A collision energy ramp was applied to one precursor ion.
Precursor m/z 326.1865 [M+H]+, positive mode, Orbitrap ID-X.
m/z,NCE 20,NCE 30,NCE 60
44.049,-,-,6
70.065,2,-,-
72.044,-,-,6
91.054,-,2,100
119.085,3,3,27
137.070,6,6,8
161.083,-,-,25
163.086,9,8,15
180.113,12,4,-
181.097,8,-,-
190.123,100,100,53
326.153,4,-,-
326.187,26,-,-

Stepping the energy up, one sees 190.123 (C12H16NO+) lose its lead to 91.054 (C7H7+).
Peak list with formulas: 190.123 C12H16NO+; 180.113 C9H14N3O+; 163.086 C9H11N2O+; 161.083 C10H11NO+; 119.085 C9H11+; 91.054 C7H7+
Give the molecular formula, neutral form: C19H23N3O2
Propose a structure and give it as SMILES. CCC(C(=O)NCCn1cnc(C2CC2)cc1=O)c1ccccc1
